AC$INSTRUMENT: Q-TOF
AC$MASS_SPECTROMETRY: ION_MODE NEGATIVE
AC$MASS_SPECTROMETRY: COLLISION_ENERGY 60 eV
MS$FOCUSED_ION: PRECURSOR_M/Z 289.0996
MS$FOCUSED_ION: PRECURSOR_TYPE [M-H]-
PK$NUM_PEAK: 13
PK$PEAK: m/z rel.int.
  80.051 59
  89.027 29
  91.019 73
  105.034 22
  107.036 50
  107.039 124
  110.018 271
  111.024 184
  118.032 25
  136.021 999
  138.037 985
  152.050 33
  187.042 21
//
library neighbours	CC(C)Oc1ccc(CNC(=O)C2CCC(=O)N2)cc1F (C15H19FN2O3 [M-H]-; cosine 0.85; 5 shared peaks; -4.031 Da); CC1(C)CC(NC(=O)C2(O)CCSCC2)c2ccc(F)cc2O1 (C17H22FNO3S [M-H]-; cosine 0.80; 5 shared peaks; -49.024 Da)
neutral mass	290.1067
formula	C15H15FN2O3
smiles	COc1ccc(CNC(=O)c2ccc(=O)n(C)c2)cc1F
